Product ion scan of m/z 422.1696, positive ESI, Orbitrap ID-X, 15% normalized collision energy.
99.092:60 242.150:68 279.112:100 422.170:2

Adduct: [M+H]+
Neutral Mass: 421.1629
Formula: C18H24ClN7O3
Smiles: CCOC(=O)CCNC(=O)N1CCN(Cc2nnnn2-c2ccc(Cl)cc2)CC1
